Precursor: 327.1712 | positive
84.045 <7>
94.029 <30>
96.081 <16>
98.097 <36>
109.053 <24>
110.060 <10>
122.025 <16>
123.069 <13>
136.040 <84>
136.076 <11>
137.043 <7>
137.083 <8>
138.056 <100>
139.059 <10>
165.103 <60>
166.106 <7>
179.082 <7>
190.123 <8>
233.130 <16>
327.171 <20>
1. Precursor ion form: [M+H]+
2. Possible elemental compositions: C14H25F3N2OS (-0.1 ppm), C12H22N8OS (+0.6 ppm), C19H22N2O3 (+2.7 ppm), C19H22F4 (-5.6 ppm), C12H27FN4OS2 (+8.9 ppm); 40 CHNOPSFCl formulas within 10 ppm
3. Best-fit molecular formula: C19H22N2O3
4. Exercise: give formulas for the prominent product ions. 165.103 C9H13N2O+, 138.056 C7H8NO2+, 136.040 C7H6NO2+, 122.025 C6H4NO2+, 109.053 C6H7NO+, 98.097 C6H12N+, 96.081 C6H10N+, 94.029 C5H4NO+
5. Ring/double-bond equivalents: 10
6. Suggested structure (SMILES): Cn1cc(C(=O)N2CCC(COc3ccccc3)CC2)ccc1=O
7. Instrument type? Bruker timsTOF Pro 2
8. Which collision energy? 40 eV
9. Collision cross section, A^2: 188.0
